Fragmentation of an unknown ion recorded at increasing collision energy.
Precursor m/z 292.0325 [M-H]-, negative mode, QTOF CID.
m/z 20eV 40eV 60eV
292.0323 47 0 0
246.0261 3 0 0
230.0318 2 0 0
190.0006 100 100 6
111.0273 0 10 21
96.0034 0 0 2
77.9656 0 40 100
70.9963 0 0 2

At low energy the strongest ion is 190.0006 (C6H8NO2S2-), but at high energy 77.9656 (NO2S-) outgrows it.
1. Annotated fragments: 190.0006 C6H8NO2S2-, 111.0273 C6H7S-, 77.9656 NO2S-
2. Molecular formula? C10H15NO5S2
3. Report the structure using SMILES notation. Cc1cc(S(=O)(=O)NCC(C)(O)C(=O)O)sc1C
